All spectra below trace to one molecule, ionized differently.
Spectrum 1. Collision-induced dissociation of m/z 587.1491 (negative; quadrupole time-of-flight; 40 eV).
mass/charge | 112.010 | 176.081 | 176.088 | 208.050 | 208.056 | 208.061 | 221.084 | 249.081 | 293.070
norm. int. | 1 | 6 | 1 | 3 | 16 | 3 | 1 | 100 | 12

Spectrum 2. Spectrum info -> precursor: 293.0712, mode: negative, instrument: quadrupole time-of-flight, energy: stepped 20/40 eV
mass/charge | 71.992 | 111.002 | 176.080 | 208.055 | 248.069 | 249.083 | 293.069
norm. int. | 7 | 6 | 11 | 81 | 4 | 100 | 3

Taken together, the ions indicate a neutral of 294.0782 from 587.1491 as [2M-H]-; 294.0785 from 293.0712 as [M-H]-.
- Formula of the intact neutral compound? C12H14N4O3S
- Determine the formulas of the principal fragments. from the [2M-H]- precursor, 249.081 C11H13N4OS-
- Translate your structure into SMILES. C(=O)(O)c1csc(CNC(=O)c2cc(CC)nn2C)n1
